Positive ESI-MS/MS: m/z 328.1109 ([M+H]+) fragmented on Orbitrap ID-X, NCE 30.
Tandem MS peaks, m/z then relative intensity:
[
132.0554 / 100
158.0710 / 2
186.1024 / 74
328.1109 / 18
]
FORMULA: C17H17N3O2S
PRECURSOR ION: C17H18N3O2S+
SMILES: N1(c2cccc(C#N)n2)CCC(S(=O)(=O)c2ccccc2)CC1
NAME: 6-[4-(Benzenesulfonyl)piperidin-1-yl]pyridine-2-carbonitrile
